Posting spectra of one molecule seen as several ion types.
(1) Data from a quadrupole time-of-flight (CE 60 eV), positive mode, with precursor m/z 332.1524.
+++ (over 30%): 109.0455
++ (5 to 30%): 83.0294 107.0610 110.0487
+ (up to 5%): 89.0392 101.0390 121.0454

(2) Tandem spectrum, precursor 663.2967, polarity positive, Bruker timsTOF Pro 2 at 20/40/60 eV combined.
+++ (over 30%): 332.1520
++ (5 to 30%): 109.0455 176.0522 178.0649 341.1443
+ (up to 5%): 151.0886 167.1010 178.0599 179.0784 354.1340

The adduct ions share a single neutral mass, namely 331.1451 from 332.1524 as [M+H]+, 331.1447 from 663.2967 as [2M+H]+.
formula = C16H18FN5O2
fragments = from the [M+H]+ precursor, 109.0455 C7H6F+
name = 4-[(4aR,7aS)-octahydropyrrolo[3,4-b][1,4]oxazine-4-carbonyl]-1-[(3-fluorophenyl)methyl]-1H-1,2,3-triazole
smiles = O=C(c1cn(Cc2cccc(F)c2)nn1)N1CCOC2CNCC21
